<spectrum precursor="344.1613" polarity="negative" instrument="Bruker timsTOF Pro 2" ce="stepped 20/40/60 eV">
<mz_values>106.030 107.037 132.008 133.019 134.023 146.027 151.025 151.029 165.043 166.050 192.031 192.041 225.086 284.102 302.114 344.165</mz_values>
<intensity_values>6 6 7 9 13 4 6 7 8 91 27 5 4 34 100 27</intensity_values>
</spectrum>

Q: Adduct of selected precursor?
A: [M-H]-
Q: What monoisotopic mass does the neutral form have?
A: 345.1689
Q: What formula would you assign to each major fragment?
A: 302.114 C15H16N3O4-; 192.031 C9H6NO4-; 166.050 C8H8NO3-; 165.043 C8H7NO3-; 106.030 C6H4NO-
Q: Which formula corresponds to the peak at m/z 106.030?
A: C6H4NO-
Q: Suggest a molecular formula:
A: C18H23N3O4
Q: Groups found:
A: ester; amide; methoxy; benzene ring; pyrazole
Q: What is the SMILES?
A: COC(=O)c1cccc(NC(=O)CCc2cnn(C)c2)c1OC(C)C
Q: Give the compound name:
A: methyl 3-[3-(1-methyl-1H-pyrazol-4-yl)propanamido]-2-(propan-2-yloxy)benzoate
